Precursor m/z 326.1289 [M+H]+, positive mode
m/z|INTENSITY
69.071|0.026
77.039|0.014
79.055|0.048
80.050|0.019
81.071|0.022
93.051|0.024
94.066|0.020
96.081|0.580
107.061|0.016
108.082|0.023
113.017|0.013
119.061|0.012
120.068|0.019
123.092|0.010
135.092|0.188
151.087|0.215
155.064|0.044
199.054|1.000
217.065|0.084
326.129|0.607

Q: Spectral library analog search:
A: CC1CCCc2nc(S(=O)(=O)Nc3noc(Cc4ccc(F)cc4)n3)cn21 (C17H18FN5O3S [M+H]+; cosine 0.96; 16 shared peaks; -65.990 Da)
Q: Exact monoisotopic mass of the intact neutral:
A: 325.1209
Q: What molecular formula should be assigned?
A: C13H19N5O3S
Q: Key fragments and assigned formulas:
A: 199.054 C8H11N2O2S+, 155.064 C7H11N2S+, 135.092 C8H11N2+
Q: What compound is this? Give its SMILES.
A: S(=O)(=O)(Nc1noc(C(C)C)n1)c1cn2c(n1)CCCC2C
Q: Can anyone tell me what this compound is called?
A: 5-methyl-N-[5-(propan-2-yl)-1,2,4-oxadiazol-3-yl]-5H,6H,7H,8H-imidazo[1,2-a]pyridine-2-sulfonamide
Q: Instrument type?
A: Bruker timsTOF Pro 2
Q: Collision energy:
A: stepped 20/40/60 eV
Q: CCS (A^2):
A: 178.4
